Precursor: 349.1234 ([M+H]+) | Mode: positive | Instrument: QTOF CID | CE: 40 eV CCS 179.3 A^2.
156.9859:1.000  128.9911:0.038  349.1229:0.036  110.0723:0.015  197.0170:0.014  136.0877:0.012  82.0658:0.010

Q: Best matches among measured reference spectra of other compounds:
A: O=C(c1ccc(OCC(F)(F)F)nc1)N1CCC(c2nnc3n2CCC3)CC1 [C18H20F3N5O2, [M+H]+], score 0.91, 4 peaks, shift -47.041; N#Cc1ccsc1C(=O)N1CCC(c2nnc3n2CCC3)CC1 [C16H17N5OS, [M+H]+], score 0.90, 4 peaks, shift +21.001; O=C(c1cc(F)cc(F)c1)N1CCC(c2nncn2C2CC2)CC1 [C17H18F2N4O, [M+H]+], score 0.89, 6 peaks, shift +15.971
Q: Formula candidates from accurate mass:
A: C17H18ClFN4O (+2.3 ppm), C14H16N6O5 (-6.0 ppm), C15H12N10O (-9.9 ppm); 93 CHNOPSFCl formulas within 10 ppm
Q: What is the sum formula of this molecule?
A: C17H18ClFN4O
Q: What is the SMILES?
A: O=C(c1ccc(Cl)cc1F)N1CCC(c2nncn2C2CC2)CC1
